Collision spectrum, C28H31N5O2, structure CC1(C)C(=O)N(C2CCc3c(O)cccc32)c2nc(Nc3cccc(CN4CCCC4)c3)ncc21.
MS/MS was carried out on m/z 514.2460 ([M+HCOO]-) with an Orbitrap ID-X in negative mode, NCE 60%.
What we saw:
44.9979 5
131.0499 32 C9H7O-
266.1161 29
298.1061 3
321.1581 22
336.1812 100
